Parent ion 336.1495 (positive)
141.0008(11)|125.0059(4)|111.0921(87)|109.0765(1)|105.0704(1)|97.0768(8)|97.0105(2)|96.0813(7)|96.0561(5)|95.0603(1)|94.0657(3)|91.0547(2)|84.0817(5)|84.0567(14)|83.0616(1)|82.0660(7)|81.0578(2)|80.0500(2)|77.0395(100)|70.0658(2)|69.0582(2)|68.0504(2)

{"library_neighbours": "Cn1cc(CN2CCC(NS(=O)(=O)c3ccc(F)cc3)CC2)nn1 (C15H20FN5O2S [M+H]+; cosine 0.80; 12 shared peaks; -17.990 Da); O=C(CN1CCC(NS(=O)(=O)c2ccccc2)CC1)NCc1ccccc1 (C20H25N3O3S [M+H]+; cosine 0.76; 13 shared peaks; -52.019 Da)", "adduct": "[M+H]+", "candidate_formulas": "C12H22FN5O3S (-1.5 ppm), C15H21N5O2S (+1.9 ppm), C11H21N5O7 (-5.6 ppm), C15H18FN5O3 (+8.5 ppm), C10H19F2N9S (-8.9 ppm); 48 CHNOPSFCl formulas within 10 ppm", "formula": "C15H21N5O2S", "smiles": "Cn1nncc1CN1CCC(NS(=O)(=O)c2ccccc2)CC1", "instrument": "Bruker timsTOF Pro 2", "collision_energy": "60 eV", "ccs": "183.4"}
